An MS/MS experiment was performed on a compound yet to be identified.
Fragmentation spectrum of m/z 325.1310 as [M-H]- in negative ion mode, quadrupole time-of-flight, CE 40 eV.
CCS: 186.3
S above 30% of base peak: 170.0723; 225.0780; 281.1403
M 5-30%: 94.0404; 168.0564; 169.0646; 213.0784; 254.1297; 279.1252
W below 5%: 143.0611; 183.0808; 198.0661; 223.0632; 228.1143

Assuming [M-H]-, subtracting the adduct gives 325.1310 + 1.0073 = 326.1383 Da for the neutral.
10 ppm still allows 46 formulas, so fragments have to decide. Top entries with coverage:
C17H18N4O3 +1.2 ppm, 100%
C9H22N6O5S +3.2 ppm, 99%
C15H23N2O4P -3.9 ppm, 100%
C11H19N8O2P +4.3 ppm, 100%
C10H15FN10O2 +5.9 ppm, 100%
Coverage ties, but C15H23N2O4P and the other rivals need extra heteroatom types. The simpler C17H18N4O3 is right (+1.2 ppm; RDBE 11).
Can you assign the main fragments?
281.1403 C16H17N4O-, loss of carbon dioxide (CO2)
279.1252 C16H15N4O-, loss of formic acid (or H2O + CO) (CH2O2)
254.1297 C15H16N3O-, loss of C2HNO2
225.0780 C12H9N4O-, loss of C5H8O2
213.0784 C11H9N4O-, loss of C6H8O2
170.0723 C10H8N3-, loss of C7H9NO3
169.0646 C12H9O-, loss of C5H8N4O2
168.0564 C10H6N3-, loss of C7H11NO3
94.0404 C4H4N3-, loss of C13H13NO3
Substructures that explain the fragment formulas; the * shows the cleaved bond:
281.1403 *C1CCCN(C(=O)c2cccc(Nc3cnccn3)c2)C1
279.1252 *C1CCCN(C(=O)c2cccc(Nc3cnccn3)c2)C1
213.0784 *N(*)C(=O)c1cccc(Nc2cnccn2)c1
170.0723 *c1cccc(Nc2cnccn2)c1
With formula C17H18N4O3, the structure that explains the spectrum is c1ccc(C(=O)N2CCCC(C(=O)O)C2)cc1Nc1cnccn1.
